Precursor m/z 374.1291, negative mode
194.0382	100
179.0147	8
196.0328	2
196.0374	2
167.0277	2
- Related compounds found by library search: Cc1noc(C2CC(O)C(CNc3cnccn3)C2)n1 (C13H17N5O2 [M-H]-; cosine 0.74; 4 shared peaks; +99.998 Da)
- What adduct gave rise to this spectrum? [M+HCOO]-
- Anyone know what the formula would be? C15H21ClFN3O2
- Structure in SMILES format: CN(C)C(=O)NCCNC(=O)C(C)(C)c1ccc(Cl)cc1F
- Instrument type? Bruker timsTOF Pro 2
- Collision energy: 40 eV
- CCS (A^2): 181.7
